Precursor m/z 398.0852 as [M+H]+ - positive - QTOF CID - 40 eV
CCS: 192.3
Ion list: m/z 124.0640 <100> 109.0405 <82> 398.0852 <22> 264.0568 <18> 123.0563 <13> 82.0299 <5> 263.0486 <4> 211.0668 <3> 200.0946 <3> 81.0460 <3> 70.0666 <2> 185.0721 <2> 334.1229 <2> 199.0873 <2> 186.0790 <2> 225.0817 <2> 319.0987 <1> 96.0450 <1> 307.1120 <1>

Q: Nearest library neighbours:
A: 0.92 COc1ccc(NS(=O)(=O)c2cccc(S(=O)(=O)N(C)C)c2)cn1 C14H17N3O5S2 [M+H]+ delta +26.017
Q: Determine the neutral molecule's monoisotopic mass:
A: 397.0766
Q: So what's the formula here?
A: C16H19N3O5S2
Q: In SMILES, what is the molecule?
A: O=S(=O)(c1ccc(S(=O)(=O)Nc2ccc(OC)nc2)cc1)N1CCCC1
